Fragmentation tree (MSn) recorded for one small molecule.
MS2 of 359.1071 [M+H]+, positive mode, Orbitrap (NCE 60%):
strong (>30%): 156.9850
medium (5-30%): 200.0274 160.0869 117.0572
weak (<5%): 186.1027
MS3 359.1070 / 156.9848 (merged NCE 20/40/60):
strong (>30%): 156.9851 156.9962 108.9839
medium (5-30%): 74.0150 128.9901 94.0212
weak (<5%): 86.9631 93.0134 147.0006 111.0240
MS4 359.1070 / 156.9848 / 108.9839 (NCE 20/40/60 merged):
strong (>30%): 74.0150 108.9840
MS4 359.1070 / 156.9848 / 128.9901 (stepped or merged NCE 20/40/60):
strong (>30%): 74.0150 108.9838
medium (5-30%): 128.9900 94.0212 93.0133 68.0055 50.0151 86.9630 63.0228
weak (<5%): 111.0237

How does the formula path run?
C18H17ClFN4O+, minus C11H14N4 gives C7H3ClFO+, minus CHFO gives C6H2Cl+
C18H17ClFN4O+, minus C11H14N4 gives C7H3ClFO+, minus CO gives C6H3ClF+
formula	C18H16ClFN4O
smiles	Cc1cc(-c2cccnc2)nn1CCNC(=O)c1c(F)cccc1Cl
